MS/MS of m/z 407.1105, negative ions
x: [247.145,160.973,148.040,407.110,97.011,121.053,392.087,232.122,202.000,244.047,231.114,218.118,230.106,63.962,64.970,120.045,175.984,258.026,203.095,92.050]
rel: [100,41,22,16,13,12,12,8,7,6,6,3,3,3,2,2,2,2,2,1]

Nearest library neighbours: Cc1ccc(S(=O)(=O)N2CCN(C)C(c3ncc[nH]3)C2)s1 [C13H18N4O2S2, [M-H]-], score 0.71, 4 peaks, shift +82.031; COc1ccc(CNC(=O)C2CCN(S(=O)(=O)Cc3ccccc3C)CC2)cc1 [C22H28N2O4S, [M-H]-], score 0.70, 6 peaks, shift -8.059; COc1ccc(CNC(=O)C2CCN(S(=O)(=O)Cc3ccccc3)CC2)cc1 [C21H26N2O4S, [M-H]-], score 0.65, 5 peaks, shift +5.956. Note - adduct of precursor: [M-H]-. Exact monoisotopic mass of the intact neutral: 408.1177. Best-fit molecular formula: C19H24N2O4S2. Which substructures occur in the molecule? amide; methoxy; sulfonamide; benzene ring; piperidine; thiophene. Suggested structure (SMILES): COc1ccc(NC(=O)C2CCCN(S(=O)(=O)c3ccc(C)s3)C2)cc1C. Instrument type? Orbitrap ID-X. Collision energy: NCE 20/30/60 merged.
